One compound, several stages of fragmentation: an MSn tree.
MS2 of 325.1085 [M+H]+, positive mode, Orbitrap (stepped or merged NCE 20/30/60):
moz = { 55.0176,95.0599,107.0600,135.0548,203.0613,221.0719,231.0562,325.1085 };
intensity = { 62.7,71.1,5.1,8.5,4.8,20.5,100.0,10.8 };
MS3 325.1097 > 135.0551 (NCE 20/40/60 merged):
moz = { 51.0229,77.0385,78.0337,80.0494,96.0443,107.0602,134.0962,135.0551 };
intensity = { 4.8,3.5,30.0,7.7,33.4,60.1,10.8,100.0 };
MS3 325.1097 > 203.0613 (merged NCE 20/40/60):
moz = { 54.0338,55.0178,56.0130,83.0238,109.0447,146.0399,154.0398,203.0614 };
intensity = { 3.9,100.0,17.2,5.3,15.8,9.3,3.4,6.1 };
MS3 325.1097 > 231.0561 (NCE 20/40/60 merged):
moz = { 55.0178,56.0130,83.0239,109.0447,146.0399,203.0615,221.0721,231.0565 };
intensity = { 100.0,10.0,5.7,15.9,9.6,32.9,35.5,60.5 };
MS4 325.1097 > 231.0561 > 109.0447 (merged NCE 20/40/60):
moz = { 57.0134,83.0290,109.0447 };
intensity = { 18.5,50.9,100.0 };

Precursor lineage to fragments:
C17H14FN4O2+ -(C10H7FN2O)-> C7H7N2O+
C17H14FN4O2+ -(C6H6N2O)-> C11H8FN2O+
C17H14FN4O2+ -(C5H6N2)-> C12H8FN2O2+
1. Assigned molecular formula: C17H13FN4O2
2. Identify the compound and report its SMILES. O=C(Cn1cnc(-c2ccc(F)cc2)cc1=O)Nc1ccccn1
